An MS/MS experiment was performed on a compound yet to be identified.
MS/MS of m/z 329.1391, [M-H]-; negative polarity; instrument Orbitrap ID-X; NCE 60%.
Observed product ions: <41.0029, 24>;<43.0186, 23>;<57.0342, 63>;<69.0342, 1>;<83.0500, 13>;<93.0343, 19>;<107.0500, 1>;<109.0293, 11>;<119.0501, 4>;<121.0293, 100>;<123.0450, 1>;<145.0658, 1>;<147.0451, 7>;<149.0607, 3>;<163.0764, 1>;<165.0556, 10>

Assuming [M-H]-, what neutral mass results? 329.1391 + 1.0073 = 330.1464 Da.
Mass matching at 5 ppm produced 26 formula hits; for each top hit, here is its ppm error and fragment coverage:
C17H24F2O2S -0.4 ppm, 100%
C19H22O5 -1.1 ppm, 100%
C14H23ClN4O3 +1.5 ppm, 100%
C13H23N4O4P +2.1 ppm, 100%
C16H23FO6 -4.5 ppm, 100%
Candidate C19H22O5 preferred (-1.1 ppm, RDBE 9); candidates such as C16H23FO6 achieve the same coverage only with more heteroatom kinds.
Breaking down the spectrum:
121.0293 C7H5O2-, loss of C12H16O3
109.0293 C6H5O2-, loss of C13H16O3
93.0343 C6H5O-, loss of C13H16O4
83.0500 C5H7O-, loss of C14H14O4
57.0342 C3H5O-, loss of C16H16O4
43.0186 C2H3O-, loss of C17H18O4
41.0029 C2HO-, loss of C17H20O4
Possible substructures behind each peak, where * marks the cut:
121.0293 *Cc1ccc(O)c(O)c1
109.0293 *c1ccc(O)c(O)c1
93.0343 *c1ccc(O)cc1
These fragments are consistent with (5S)-7-(3,4-dihydroxyphenyl)-5-hydroxy-1-(4-hydroxyphenyl)heptan-3-one, C19H22O5 (O=C(CCc1ccc(O)cc1)CC(O)CCc1ccc(O)c(O)c1).
NPClassifier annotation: Shikimates and Phenylpropanoids > Diarylheptanoids > Linear diarylheptanoids
Where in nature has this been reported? Curcuma kwangsiensis, Alnus japonica
